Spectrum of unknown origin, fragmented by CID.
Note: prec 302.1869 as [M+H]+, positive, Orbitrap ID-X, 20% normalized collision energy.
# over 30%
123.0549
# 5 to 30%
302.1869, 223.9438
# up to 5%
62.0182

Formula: C17H23N3O2
Smiles: COc1ccc(C(C)(C)C)cc1NC(=O)c1cnn(C)c1C
Name: N-(5-tert-butyl-2-methoxyphenyl)-1,5-dimethyl-1H-pyrazole-4-carboxamide
